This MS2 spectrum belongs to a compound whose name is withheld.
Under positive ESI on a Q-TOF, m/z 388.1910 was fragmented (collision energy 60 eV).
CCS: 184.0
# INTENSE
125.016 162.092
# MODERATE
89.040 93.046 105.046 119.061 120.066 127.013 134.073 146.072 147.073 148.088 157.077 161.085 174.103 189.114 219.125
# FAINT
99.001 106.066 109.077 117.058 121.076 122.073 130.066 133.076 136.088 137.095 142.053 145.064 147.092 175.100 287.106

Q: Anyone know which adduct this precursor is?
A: [M+H]+
Q: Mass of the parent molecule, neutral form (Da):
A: 387.1826
Q: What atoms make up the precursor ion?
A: C20H27ClN5O+
Q: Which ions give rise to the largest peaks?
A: 174.103 C10H12N3+; 157.077 C10H9N2+; 125.016 C7H6Cl+; 105.046 C6H5N2+; 89.040 C7H5+
Q: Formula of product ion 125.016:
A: C7H6Cl+
Q: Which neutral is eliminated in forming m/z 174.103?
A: C10H15ClN2O
Q: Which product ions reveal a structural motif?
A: 125.016 = chlorobenzyl
Q: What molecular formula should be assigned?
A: C20H26ClN5O
Q: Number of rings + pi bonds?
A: 10
Q: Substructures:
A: amide; secondary amine; aniline nitrogen; benzene ring; pyrrolidine; pyrimidine; aryl chloride
Q: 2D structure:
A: Cc1nc(C(=O)N(C)C)nc(N2CCC(NCc3cccc(Cl)c3)C2)c1C
Q: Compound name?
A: 4-[(3R)-3-{[(3-chlorophenyl)methyl]amino}pyrrolidin-1-yl]-N,N,5,6-tetramethylpyrimidine-2-carboxamide
